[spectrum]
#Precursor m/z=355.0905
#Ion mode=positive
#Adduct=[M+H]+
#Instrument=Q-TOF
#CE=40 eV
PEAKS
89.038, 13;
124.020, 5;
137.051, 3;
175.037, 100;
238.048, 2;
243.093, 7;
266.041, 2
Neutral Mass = 354.0827
Precursor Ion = C16H14F3N2O4+
Fragments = 175.037 C8H6F3O+; 89.038 C7H5+
Formula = C16H13F3N2O4
Rdbe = 10
Groups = carboxylic acid, amide, benzene ring, pyridine, trifluoromethyl
Smiles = CN(Cc1ccc(OC(F)(F)F)cc1)C(=O)c1ccc(C(=O)O)nc1
